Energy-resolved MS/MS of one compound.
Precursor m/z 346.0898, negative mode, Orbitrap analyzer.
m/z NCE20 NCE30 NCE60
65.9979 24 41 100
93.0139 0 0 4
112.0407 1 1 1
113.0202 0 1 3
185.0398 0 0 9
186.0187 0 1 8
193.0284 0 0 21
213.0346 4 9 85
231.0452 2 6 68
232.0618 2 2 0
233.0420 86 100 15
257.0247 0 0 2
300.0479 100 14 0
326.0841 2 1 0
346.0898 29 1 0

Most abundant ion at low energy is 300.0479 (C16H8F2NO3-); at high energy it is 65.9979 (C3NO-).
What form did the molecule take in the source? [M-H]-
Main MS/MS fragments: 300.0479 C16H8F2NO3-, 233.0420 C13H7F2O2-, 193.0284 C13H5O2-, 65.9979 C3NO-
What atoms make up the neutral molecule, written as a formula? C18H15F2NO4
What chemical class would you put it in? Phenylpropanoids and polyketides > Neoflavonoids
Predicted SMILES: CCOC(=O)C1=C(N)Oc2cc(O)ccc2C1c1ccc(F)cc1F
